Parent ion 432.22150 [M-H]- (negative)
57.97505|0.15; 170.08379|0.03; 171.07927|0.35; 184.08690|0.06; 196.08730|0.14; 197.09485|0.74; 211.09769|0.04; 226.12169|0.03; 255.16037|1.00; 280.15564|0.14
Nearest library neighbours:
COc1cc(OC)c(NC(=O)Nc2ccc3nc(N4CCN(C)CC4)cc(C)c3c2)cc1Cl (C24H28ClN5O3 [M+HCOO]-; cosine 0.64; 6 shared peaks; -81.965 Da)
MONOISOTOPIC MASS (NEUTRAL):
433.2300
Possible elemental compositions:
C24H33ClFN3O (-1.9 ppm), C25H31N5S (-2.9 ppm), C14H36N5O8P (-3.2 ppm), C26H37Cl2N (-3.5 ppm), C14H37Cl2N9S (+4.2 ppm); 44 CHNOPSFCl formulas within 5 ppm
Predicted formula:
C25H31N5S
Fragment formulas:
255.16037 C15H19N4-, 226.12169 C13H14N4-, 197.09485 C12H11N3-, 196.08730 C12H10N3-, 184.08690 C11H10N3-, 171.07927 C10H9N3-, 57.97505 CNS-
Moieties:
tertiary amine, aniline nitrogen, benzene ring, pyridine, piperazine
Best-matching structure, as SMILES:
Cc1cccc(CCNC(=S)Nc2ccc3nc(N4CCN(C)CC4)cc(C)c3c2)c1
Which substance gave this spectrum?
3-[4-METHYL-2-(4-METHYLPIPERAZIN-1-YL)QUINOLIN-6-YL]-1-[2-(3-METHYLPHENYL)ETHYL]THIOUREA
Which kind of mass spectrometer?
Orbitrap ID-X
Which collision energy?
60% (normalized)
